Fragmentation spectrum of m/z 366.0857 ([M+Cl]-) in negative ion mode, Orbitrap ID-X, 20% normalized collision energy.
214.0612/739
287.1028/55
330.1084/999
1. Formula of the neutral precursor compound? C16H17N3O5
2. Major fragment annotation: 330.1084 C16H16N3O5-, 287.1028 C15H15N2O4-, 214.0612 C11H8N3O2-
3. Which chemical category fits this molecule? Nucleosides, nucleotides, and analogues > Pyrimidine nucleosides > Pyrimidine 2-deoxyribonucleosides
4. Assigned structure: O=C(Nc1ccn(C2CC(O)C(CO)O2)c(=O)n1)c1ccccc1
5. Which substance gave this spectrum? N4-Benzoyl-2'-deoxycytidine
